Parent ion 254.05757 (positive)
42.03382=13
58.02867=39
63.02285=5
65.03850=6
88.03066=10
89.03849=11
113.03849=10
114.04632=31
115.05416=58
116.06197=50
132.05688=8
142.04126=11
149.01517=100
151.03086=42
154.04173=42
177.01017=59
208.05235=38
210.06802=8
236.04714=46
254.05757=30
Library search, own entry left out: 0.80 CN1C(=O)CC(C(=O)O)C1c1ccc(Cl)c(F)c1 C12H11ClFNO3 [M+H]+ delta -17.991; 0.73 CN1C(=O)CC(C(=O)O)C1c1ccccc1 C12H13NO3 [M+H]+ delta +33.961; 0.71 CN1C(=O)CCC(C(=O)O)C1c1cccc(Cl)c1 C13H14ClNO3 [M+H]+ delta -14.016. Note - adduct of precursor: [M+H]+. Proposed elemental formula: C12H12ClNO3. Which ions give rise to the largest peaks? 177.01017 C10H6ClO+; 149.01517 C9H6Cl+; 115.05416 C9H7+. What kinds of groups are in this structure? carboxylic acid; lactam; benzene ring; aryl chloride. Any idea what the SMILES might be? CN1C(=O)CC(C(=O)O)C1c1cccc(Cl)c1. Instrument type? Orbitrap ID-X, MSn scans merged into one pseudo-MS2. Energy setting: stepped or merged NCE 20/30/40/60.
